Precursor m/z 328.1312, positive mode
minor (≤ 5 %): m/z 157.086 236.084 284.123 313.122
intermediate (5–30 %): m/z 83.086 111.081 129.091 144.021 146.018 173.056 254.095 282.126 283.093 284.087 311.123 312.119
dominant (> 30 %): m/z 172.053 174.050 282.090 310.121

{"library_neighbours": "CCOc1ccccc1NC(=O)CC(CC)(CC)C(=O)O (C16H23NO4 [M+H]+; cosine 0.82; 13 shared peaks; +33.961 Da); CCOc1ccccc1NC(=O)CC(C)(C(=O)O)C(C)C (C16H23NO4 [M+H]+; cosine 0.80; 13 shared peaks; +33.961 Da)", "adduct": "[M+H]+", "formula": "C16H22ClNO4", "precursor_ion": "C16H23ClNO4+", "rdbe": "6", "smiles": "c1(NC(=O)CC(CC)(CC)C(=O)O)cccc(Cl)c1OCC", "instrument": "Bruker timsTOF Pro 2", "collision_energy": "20 eV", "ccs": "174.1"}
